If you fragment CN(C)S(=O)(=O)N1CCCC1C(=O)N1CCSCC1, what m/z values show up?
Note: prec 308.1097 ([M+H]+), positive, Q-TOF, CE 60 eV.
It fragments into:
102.037:100(C4H8NS+)  166.000:94  108.012:84(C2H6NO2S+)  87.027:27(C4H7S+)  73.011:23(C3H5S+)  70.029:21(C3H4NO+)  130.033:18(C5H8NOS+)  70.065:18(C4H8N+)  134.027:13(C4H8NO2S+)  74.006:12(C2H4NS+)  68.050:10(C4H6N+)  114.037:10(C5H8NS+)  102.001:9(C3H4NOS+)  167.996:9  85.010:9(C4H5S+)  80.049:6(C5H6N+)  101.030:5(C4H7NS+)  110.008:3  110.012:3  81.045:2(C4H5N2+)
CCS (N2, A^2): 163.2
